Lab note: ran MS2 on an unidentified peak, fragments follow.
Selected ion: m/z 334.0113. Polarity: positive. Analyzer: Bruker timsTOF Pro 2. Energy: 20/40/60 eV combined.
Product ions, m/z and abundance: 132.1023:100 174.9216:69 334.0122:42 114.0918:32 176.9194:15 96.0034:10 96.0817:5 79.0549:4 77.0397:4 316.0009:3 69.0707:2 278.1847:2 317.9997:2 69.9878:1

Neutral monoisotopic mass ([M+H]+): 334.0113 - 1.0073 = 333.0040 Da
Allowing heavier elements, C12H16BrNO3S fits at +1.8 ppm (RDBE 5).
Key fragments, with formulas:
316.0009 C12H15BrNO2S+, loss of water (H2O)
174.9216 C5H4BrS+, loss of C7H13NO3
132.1023 C6H14NO2+, loss of C6H3BrOS
114.0918 C6H12NO+, loss of C6H5BrO2S
96.0817 C6H10N+, loss of C6H7BrO3S
96.0034 C5H4S+, loss of C7H13BrNO3
79.0549 C6H7+, loss of C6H10BrNO3S
77.0397 C6H5+, loss of C6H12BrNO3S
Cleaved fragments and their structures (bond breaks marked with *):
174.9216 *Cc1cscc1Br
132.1023 *N1C(CO)CCC1CO
96.0034 *Cc1cscc1*
What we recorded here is rac-1-[(2R,5R)-2,5-bis(hydroxymethyl)pyrrolidin-1-yl]-2-(4-bromothiophen-3-yl)ethan-1-one, with formula C12H16BrNO3S and SMILES O=C(Cc1cscc1Br)N1C(CO)CCC1CO.
